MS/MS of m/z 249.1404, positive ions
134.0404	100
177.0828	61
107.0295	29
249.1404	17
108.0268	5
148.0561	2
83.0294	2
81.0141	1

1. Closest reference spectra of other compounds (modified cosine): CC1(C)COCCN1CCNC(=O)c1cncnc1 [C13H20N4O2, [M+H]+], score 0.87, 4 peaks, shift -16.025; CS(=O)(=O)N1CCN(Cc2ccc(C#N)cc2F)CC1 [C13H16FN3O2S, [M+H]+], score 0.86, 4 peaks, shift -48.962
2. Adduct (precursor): [M+H]+
3. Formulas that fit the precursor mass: C14H17FN2O (+2.5 ppm), C12H22FO2P (-4.1 ppm), C17H16N2 (+7.2 ppm); 10 CHNOPSFCl formulas within 10 ppm
4. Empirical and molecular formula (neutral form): C14H17FN2O
5. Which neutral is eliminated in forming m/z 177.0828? C4H8O
6. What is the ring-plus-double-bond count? 7
7. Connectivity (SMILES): CC1(C)COCCN1Cc1cc(C#N)ccc1F
8. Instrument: Bruker timsTOF Pro 2
9. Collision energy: 20/40/60 eV combined
10. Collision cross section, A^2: 158.8
